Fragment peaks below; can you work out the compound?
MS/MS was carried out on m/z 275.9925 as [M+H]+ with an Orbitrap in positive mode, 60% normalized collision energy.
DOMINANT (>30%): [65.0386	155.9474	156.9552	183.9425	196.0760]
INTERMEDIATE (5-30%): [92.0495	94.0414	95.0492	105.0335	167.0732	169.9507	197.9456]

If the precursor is [M+H]+, then M = 275.9925 - 1.0073 = 274.9852 Da.
Allowing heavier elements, C13H9NOSe fits at +1.0 ppm (RDBE 10).
The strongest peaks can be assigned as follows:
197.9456 C7H4NOSe+, loss of benzene (C6H6)
169.9507 C6H4NSe+, loss of C7H6O
Likely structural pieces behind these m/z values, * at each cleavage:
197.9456 *n1[se]c2ccccc2c1=O
Identity: ebselen, C13H9NOSe, structure O=c1c2ccccc2[se]n1-c1ccccc1.
Superclass/class: Benzenoids > Benzene and substituted derivatives
